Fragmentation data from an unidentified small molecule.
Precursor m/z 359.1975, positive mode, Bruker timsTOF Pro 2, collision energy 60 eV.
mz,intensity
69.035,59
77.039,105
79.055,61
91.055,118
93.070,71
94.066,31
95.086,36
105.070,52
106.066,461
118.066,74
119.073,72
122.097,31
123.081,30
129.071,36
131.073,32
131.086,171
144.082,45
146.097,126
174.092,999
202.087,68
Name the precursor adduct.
[M+H]+
Give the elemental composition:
C20H26N2O4
Best-matching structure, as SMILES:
O=C(Cc1ccc(N2CCCC2=O)cc1)NC1CC(O)C12CCOCC2
State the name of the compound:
N-[(1R,3R)-3-hydroxy-7-oxaspiro[3.5]nonan-1-yl]-2-[4-(2-oxopyrrolidin-1-yl)phenyl]acetamide
